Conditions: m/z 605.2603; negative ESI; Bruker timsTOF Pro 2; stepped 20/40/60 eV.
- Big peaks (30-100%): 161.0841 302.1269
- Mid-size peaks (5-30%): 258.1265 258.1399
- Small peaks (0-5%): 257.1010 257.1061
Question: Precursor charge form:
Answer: [2M-H]-
Question: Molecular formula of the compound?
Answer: C14H17N5O3
Question: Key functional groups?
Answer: lactone; urea; pyridine; pyrazole
Question: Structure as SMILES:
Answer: Cc1nn(C)c2ncc(NC(=O)NC3(C)CCOC3=O)cc12
